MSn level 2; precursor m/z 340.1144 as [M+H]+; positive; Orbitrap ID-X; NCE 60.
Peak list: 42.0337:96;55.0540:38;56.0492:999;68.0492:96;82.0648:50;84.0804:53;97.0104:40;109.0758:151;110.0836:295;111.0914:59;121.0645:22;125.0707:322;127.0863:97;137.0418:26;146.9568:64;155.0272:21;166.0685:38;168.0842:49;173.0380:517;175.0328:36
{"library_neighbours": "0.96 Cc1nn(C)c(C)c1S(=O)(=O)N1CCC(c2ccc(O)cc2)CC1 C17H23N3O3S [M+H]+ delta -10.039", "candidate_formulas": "C15H21N3O2S2 (-1.2 ppm), C10H22ClN7S2 (+1.4 ppm), C15H16ClF2N5 (+2.6 ppm), C23H17NS (-3.1 ppm); 35 CHNOPSFCl formulas within 5 ppm", "formula": "C15H21N3O2S2", "smiles": "Cc1nn(C)c(C)c1S(=O)(=O)N1CCC(c2ccsc2)CC1"}
